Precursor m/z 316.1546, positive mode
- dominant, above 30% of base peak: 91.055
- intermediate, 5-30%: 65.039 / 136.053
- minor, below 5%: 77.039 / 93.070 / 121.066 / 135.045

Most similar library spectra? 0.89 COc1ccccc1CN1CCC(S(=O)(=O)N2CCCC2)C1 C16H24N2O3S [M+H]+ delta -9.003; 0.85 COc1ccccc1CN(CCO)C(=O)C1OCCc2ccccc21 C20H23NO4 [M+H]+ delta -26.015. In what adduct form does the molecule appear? [M+H]+. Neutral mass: 315.1471. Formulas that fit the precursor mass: C18H21NO4 (+0.8 ppm), C16H26FNS2 (-5.5 ppm), C11H26FN3O2S2 (+7.2 ppm), C12H26ClNO6 (+7.8 ppm), C18H22ClN3 (-9.2 ppm); 36 CHNOPSFCl formulas within 10 ppm. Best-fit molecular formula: C18H21NO4. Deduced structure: COc1ccccc1CNC(=O)COc1ccc(C)cc1OC. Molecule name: 2-(2-methoxy-4-methylphenoxy)-N-[(2-methoxyphenyl)methyl]acetamide. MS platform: Bruker timsTOF Pro 2. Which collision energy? 60 eV. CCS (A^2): 174.5.
